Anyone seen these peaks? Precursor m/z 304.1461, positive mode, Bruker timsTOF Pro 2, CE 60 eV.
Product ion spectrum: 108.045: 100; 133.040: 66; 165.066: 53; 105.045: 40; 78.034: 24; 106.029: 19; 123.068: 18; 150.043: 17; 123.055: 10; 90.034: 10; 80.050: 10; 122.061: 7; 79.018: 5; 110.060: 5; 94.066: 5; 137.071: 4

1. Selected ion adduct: [M+H]+
2. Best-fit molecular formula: C16H18FN3O2
3. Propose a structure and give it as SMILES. COc1ccc(CNC(=O)NCCc2cccc(F)c2)cn1
4. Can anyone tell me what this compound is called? 1-[2-(3-fluorophenyl)ethyl]-3-[(6-methoxypyridin-3-yl)methyl]urea
